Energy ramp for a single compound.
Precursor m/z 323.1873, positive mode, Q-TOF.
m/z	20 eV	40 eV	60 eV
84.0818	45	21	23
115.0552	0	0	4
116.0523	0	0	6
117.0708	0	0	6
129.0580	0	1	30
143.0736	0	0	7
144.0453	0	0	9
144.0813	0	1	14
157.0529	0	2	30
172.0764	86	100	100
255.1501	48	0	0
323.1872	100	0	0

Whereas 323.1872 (C19H23N4O+) is the most intense fragment under gentle conditions, 172.0764 (C11H10NO+) prevails under harsh ones.
Question: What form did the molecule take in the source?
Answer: [M+H]+
Question: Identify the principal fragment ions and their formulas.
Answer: 255.1501 C16H19N2O+, 172.0764 C11H10NO+, 144.0813 C10H10N+, 129.0580 C9H7N+, 84.0818 C5H10N+
Question: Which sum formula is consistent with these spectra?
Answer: C19H22N4O
Question: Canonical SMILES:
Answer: C1CCN(C(=O)c2c[nH]c3c(CC)cccc23)CC1n1ccnc1
